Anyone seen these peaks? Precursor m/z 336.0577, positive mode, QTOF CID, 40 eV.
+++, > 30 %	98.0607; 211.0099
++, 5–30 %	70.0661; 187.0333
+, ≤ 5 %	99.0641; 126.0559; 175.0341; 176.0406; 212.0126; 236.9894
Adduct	[M+H]+
Formula	C15H14ClN3O2S
Smiles	O=C(CN1CCCC1=O)Nc1cccnc1-c1ccc(Cl)s1
